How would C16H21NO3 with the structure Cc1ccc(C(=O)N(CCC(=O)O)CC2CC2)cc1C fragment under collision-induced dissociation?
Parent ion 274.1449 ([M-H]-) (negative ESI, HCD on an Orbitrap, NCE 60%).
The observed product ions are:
41.9981:28[CNO-] 66.0344:65[C4H4N-] 105.0705:100[C8H9-] 202.1229:36[C13H16NO-]
